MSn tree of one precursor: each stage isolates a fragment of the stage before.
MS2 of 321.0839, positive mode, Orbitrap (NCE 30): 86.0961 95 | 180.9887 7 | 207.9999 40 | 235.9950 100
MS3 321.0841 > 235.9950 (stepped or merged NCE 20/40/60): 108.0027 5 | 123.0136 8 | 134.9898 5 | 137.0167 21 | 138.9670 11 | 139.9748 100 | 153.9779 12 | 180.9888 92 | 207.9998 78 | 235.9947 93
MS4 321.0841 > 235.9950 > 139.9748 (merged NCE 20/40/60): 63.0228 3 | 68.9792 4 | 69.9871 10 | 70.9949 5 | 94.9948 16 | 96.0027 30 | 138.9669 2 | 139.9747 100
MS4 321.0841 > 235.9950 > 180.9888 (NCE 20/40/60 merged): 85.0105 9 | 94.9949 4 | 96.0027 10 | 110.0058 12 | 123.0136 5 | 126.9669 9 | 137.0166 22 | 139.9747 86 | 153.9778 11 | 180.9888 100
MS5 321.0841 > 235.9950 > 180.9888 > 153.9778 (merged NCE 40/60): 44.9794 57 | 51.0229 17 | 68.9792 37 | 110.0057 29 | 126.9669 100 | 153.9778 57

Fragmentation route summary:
C14H17N4OS2+ -(C5H11N)-> C9H6N3OS2+ -(C2HNO)-> C7H5N2S2+ -(CHN)-> C6H4NS2+
- Ionization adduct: [M+H]+
- State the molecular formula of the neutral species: C14H16N4OS2
- Structure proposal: Oc1c(C(c2ccsc2)N2CCCCC2)sc2ncnn12
